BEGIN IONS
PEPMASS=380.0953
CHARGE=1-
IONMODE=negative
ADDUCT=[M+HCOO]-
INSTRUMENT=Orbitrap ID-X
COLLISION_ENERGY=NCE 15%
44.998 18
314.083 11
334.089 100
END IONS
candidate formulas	C9H17ClF3N5O3 (-0.3 ppm), C17H15F2NO4 (+0.5 ppm), C9H22NO10P (-3.1 ppm), C10H22ClNO9 (-3.6 ppm), C14H22ClNO4S (+3.9 ppm); 37 CHNOPSFCl formulas within 5 ppm
formula	C17H15F2NO4
neutral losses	CH2O2 (formic acid from the adduct) to 334.089
smiles	CC(O)(CNC(=O)c1ccc(F)cc1F)c1ccc2c(c1)OCO2
